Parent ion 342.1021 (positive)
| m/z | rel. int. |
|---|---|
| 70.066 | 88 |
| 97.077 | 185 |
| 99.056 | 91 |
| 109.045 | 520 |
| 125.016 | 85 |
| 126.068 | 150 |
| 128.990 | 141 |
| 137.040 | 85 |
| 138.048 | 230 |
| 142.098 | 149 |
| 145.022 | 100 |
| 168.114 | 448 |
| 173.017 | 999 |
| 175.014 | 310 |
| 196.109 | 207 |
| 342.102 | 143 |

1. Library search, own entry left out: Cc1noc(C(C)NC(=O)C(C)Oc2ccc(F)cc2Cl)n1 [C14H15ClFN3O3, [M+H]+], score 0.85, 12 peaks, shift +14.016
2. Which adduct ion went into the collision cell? [M+H]+
3. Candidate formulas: C15H17ClFN3O3 (+1.7 ppm), C11H18F3N5S2 (-2.2 ppm), C21H12FN3O (-4.7 ppm), C11H13ClFN9O (+9.6 ppm), C13H25ClNO3PS (-9.7 ppm); 77 CHNOPSFCl formulas within 10 ppm
4. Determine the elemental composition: C15H17ClFN3O3
5. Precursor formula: C15H18ClFN3O3+
6. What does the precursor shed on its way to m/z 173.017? C7H11N3O2
7. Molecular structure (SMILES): CN(Cc1nc(CC)no1)C(=O)C(C)Oc1ccc(F)cc1Cl
8. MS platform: Bruker timsTOF Pro 2
9. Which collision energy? 20/40/60 eV combined
10. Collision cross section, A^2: 173.9
